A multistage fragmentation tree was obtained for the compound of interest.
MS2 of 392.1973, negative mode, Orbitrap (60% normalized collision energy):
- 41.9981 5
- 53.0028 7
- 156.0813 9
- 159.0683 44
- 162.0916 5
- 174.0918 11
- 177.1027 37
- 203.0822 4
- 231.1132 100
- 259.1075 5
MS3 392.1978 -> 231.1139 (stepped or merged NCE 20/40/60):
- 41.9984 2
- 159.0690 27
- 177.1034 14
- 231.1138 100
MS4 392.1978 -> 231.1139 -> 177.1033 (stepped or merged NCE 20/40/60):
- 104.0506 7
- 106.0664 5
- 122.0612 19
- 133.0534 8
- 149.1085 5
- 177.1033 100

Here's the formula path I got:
C23H26N3O3- -(C10H11NO)-> C13H15N2O2- -(C3H2O)-> C10H13N2O-
Adduct: [M-H]-
Formula: C23H27N3O3
Smiles: CCc1ccccc1N1CC(C(=O)Nc2ccc(CC(=O)N(C)C)cc2)CC1=O
Name: N-{4-[(dimethylcarbamoyl)methyl]phenyl}-1-(2-ethylphenyl)-5-oxopyrrolidine-3-carboxamide
